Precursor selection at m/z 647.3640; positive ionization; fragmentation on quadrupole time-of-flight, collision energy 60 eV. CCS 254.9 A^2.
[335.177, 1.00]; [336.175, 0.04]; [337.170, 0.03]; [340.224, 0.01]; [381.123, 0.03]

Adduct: [2M+Na]+
Formula: C16H28N2O2S
